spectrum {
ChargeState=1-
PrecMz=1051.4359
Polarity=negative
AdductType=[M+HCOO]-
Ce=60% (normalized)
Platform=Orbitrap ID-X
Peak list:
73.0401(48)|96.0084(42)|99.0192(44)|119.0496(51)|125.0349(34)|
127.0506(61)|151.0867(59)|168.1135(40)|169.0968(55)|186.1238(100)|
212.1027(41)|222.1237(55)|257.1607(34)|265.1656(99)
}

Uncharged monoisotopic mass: 1006.4365. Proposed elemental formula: C43H66N12O12S2. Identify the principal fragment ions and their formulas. 168.1135 C8H14N3O-; 73.0401 C2H5N2O-. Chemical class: Carboxylic acids and derivatives / Amino acids, peptides, and analogues. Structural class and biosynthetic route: Amino acids and Peptides / Oligopeptides. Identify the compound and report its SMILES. CCC(C)C1NC(=O)C(Cc2ccc(O)cc2)NC(=O)C(N)CSSCC(C(=O)N2CCCC2C(=O)NC(CC(C)C)C(=O)NCC(N)=O)NC(=O)C(CC(N)=O)NC(=O)C(CCC(N)=O)NC1=O. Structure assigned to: oxystin. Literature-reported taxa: Oxystelma esculentum.
